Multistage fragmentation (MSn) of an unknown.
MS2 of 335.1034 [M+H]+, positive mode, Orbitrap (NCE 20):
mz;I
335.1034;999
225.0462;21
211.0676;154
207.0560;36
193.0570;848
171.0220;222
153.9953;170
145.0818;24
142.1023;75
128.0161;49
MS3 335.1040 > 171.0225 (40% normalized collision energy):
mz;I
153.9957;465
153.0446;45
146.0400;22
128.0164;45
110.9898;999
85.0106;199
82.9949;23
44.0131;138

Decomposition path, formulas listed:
C14H18F3N2O2S+ -(C8H11F3)-> C6H7N2O2S+
Assigned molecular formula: C14H17F3N2O2S. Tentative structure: NC(=O)c1ccc(C(=O)NCC2CCC(C(F)(F)F)CC2)s1.
